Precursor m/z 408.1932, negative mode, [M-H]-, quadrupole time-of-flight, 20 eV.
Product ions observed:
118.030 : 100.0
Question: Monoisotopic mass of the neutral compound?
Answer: 409.2002
Question: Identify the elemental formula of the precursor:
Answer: C23H26N3O4-
Question: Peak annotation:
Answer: 118.030 C7H4NO-
Question: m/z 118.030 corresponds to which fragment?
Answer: C7H4NO-
Question: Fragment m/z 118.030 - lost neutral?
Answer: C16H22N2O3
Question: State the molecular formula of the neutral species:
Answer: C23H27N3O4
Question: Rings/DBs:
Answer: 12
Question: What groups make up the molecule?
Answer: amide, tertiary amine, nitrile, benzene ring, morpholine, furan
Question: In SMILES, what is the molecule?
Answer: N#Cc1cccc(OCc2ccoc2C(=O)NCC2(N3CCOCC3)CCCC2)c1
